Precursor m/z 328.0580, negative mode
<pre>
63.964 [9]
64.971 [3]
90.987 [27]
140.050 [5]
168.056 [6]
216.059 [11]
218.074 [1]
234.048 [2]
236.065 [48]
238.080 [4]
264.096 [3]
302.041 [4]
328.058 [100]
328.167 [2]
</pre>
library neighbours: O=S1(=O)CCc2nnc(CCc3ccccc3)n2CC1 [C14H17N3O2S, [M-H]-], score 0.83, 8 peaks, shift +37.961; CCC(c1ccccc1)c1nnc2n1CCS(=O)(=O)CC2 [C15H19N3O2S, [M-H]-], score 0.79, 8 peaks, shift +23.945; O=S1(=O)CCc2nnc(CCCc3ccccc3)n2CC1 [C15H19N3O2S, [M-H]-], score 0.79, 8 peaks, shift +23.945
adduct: [M-H]-
neutral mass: 329.0646
formula: C13H13F2N3O3S
fragments: 302.041 C11H10F2N3O3S-; 264.096 C13H12F2N3O-; 238.080 C11H10F2N3O-; 236.065 C11H8F2N3O-; 168.056 C10H6N3-; 90.987 C2H3O2S-; 63.964 O2S-
neutral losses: C2H2 (acetylene) to 302.041; O2S (sulfur dioxide) to 264.096
smiles: C1CS(=O)(=O)CCc2nnc(-c3cccc(OC(F)F)c3)n21
instrument: Bruker timsTOF Pro 2
collision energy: 20/40/60 eV combined
ccs: 171.4
